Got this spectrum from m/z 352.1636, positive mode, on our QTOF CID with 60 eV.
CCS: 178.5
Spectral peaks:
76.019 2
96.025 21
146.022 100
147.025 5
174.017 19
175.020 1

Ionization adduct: [M+H]+. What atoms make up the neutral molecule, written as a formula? C18H20F3N3O. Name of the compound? N-[2-(dimethylamino)-2-(4-methylphenyl)ethyl]-2-(trifluoromethyl)pyridine-3-carboxamide. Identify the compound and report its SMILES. Cc1ccc(C(CNC(=O)c2cccnc2C(F)(F)F)N(C)C)cc1.
